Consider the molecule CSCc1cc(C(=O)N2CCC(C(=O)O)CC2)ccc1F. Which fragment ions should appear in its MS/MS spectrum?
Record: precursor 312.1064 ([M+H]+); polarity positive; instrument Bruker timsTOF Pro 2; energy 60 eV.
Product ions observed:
83.0301,"86"
89.0401,"24"
107.0299,"421" C7H4F+
108.0377,"1000" C7H5F+
109.0451,"310" C7H6F+
136.0329,"359" C8H5FO+
137.0402,"125" C8H6FO+
140.0099,"39" C7H5FS+
183.0288,"42" C9H8FOS+
CCS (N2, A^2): 173.0
